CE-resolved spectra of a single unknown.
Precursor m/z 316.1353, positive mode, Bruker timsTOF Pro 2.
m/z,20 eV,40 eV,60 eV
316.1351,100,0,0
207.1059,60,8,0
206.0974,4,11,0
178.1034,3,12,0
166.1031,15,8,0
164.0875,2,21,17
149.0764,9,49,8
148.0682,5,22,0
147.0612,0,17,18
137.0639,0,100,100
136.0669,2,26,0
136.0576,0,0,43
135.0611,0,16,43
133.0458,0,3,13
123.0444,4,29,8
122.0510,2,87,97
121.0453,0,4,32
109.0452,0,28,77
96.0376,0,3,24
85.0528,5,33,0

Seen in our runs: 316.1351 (C18H19FNO3+) tops the low-energy scan, 137.0639 (C8H8FN+) tops the high-energy scan.
Which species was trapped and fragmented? [M+H]+
Fragment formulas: 207.1059 C12H14FNO+; 206.0974 C12H13FNO+; 178.1034 C11H13FN+; 166.1031 C10H13FN+; 164.0875 C10H11FN+; 149.0764 C10H10F+; 148.0682 C10H9F+; 147.0612 C10H8F+
Deduce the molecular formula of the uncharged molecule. C18H18FNO3
Which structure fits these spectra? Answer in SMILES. O=C(COc1ccccc1O)N1CCC(c2ccc(F)cc2)C1
